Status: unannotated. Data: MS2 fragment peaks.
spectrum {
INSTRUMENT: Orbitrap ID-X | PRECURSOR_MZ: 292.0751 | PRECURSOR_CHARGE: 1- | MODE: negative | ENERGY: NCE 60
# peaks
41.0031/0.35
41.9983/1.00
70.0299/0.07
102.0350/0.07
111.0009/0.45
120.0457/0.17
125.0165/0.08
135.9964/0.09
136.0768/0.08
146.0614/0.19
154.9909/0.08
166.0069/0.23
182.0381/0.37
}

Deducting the [M-H]- adduct from the precursor gives 292.0751 + 1.0073 = 293.0824 Da.
Entry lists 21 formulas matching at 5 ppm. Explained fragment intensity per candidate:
C11H17FNO5P -1.6 ppm, 97%
C15H16ClNO3 +1.7 ppm, 100%
C14H16NO4P +2.3 ppm, 97%
Top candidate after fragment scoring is C15H16ClNO3 at +1.7 ppm with RDBE 8.
Peak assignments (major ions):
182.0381 C9H9ClNO-, loss of C6H6O2
166.0069 C8H5ClNO-, loss of C7H10O2
111.0009 C6H4Cl-, loss of C9H11NO3
41.9983 CNO-, loss of C14H15ClO2; cyanate
41.0031 C2HO-, loss of C13H14ClNO2
Cleaved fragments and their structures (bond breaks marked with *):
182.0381 *CC(=O)NC(*)c1ccc(Cl)cc1
111.0009 *c1ccc(Cl)cc1
The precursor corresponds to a C15H16ClNO3 species with structure O=C(CC1C=CCC1)NC(C(=O)O)c1ccc(Cl)cc1.
